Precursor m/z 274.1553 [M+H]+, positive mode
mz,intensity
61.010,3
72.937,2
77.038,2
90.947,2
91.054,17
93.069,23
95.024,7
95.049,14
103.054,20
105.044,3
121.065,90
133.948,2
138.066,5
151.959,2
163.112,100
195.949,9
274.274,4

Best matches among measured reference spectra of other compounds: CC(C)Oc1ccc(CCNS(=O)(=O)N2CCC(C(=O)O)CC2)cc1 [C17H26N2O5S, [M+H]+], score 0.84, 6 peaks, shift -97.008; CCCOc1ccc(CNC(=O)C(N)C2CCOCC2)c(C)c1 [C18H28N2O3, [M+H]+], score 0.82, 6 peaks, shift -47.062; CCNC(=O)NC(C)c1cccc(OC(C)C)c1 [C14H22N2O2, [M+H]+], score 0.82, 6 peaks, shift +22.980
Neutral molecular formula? C15H19N3O2
Q: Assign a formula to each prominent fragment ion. 163.112 C11H15O+; 121.065 C8H9O+; 93.069 C7H9+
Characteristic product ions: 91.054 = benzyl/tropylium, 77.038 = phenyl
Unsaturation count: 8
In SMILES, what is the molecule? CC(C)Oc1ccc(C(C)NC(=O)c2cn[nH]c2)cc1
Instrument: Orbitrap ID-X
Collision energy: NCE 15/20/60 merged
